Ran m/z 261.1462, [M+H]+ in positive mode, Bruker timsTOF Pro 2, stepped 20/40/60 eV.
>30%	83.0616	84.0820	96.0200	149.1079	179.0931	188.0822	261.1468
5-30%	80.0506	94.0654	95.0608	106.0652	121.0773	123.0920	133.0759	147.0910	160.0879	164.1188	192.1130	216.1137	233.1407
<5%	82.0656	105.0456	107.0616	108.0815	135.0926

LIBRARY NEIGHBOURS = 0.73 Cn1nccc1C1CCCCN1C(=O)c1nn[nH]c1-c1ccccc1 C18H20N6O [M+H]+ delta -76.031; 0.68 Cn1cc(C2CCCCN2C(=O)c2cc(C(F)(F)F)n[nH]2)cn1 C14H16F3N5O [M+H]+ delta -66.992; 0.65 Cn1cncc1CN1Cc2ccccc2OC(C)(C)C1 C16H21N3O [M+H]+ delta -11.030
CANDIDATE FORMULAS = C14H19F3O (+0.5 ppm), C12H16N6O (+1.4 ppm), C9H17FN6O2 (-3.0 ppm), C10H21N4O2P (-5.0 ppm), C11H21ClN4O (-5.6 ppm); 14 CHNOPSFCl formulas within 10 ppm
FORMULA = C12H16N6O
FRAGMENTS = 179.0931 C8H11N4O+; 96.0200 C3H2N3O+; 84.0820 C5H10N+
DIAGNOSTIC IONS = 84.0820 = tetrahydropyridinium (piperidine type)
GROUPS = amide, piperidine, pyrazole
SMILES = Cn1nccc1C1CCCCN1C(=O)c1c[nH]nn1
